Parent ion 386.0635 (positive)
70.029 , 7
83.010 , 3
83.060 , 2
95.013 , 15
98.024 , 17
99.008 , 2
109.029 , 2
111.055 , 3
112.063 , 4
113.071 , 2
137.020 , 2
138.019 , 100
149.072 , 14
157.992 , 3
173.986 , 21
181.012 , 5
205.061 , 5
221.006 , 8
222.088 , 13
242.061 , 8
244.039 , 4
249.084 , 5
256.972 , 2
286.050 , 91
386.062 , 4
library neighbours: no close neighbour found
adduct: [M+H]+
candidate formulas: C12H14F3N3O6S (+1.8 ppm), C12H9F2N7O6 (-5.2 ppm), C12H15ClF3N5O2S (-6.5 ppm); 179 CHNOPSFCl formulas within 10 ppm
formula: C12H14F3N3O6S
fragments: 286.050 C10H12N3O5S+; 112.063 C5H8N2O+; 98.024 C4H4NO2+; 95.013 C5H3O2+; 70.029 C3H4NO+
smiles: NC(=O)c1ccc(S(=O)(=O)N2CCN(C(=O)OCC(F)(F)F)CC2)o1
instrument: Bruker timsTOF Pro 2
collision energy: stepped 20/40/60 eV
ccs: 170.1
